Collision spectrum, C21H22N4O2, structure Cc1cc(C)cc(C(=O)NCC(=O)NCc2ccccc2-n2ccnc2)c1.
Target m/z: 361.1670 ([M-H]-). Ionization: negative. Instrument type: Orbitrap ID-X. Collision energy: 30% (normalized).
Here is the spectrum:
41.9980 17 CNO-
67.0296 100 C3H3N2-
143.0607 9 C9H7N2-
148.0761 48 C9H10NO-
149.0603 7
157.0768 5 C10H9N2-
162.0919 15 C10H12NO-
188.0709 22 C11H10NO2-
198.0668 6 C11H8N3O-
255.0877 7 C13H11N4O2-
361.1669 75 C21H21N4O2-
